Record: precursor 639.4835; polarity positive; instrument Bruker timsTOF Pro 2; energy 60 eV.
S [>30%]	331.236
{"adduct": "[2M+Na]+", "formula": "C18H32N2O2", "precursor_ion": "C36H64N4NaO4+", "fragments": "331.236 C18H32N2NaO2+"}
